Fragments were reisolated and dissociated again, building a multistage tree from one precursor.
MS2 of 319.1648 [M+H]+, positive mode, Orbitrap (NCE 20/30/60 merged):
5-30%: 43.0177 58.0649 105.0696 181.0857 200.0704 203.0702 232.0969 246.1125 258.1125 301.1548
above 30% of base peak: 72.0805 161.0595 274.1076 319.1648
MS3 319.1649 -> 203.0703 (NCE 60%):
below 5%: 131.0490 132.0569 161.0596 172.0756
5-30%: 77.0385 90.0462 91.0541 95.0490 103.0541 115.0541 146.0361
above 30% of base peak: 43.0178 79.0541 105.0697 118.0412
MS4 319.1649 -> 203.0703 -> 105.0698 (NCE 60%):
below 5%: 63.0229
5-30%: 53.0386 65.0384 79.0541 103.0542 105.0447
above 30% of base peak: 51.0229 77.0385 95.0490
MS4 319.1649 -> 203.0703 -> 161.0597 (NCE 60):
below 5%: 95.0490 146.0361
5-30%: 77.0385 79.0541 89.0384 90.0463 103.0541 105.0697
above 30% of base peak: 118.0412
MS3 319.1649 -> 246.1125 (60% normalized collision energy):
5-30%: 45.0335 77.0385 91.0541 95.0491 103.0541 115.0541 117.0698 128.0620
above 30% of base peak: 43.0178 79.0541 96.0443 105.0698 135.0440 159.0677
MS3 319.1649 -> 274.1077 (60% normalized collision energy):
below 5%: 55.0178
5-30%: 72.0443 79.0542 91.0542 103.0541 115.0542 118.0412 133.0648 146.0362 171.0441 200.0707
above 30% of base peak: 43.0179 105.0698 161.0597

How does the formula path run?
C17H23N2O4+ -(C5H12N2O)-> C12H11O3+ -(C4H2O3)-> C8H9+
C17H23N2O4+ -(C5H12N2O)-> C12H11O3+ -(C2H2O)-> C10H9O2+
C17H23N2O4+ -(C3H7NO)-> C14H16NO3+
C17H23N2O4+ -(C2H7N)-> C15H16NO4+
1. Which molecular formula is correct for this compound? C17H22N2O4
2. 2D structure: COc1ccccc1C1C(C(C)=O)=C(O)C(=O)N1CCN(C)C
3. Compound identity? 4-acetyl-1-[2-(dimethylamino)ethyl]-3-hydroxy-5-(2-methoxyphenyl)-1,5-dihydro-2H-pyrrol-2-one
